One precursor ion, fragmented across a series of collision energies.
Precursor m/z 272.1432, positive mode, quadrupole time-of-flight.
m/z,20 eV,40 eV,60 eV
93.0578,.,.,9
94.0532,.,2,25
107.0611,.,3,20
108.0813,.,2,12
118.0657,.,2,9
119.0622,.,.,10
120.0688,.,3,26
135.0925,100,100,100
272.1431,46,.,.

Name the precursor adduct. [M+H]+
Main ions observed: 135.0925 C8H11N2+, 120.0688 C7H8N2+, 107.0611 C6H7N2+, 94.0532 C5H6N2+
Best-fit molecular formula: C12H21N3O2S
SMILES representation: CCCCS(=O)(=O)NCc1cn2c(n1)CCCC2
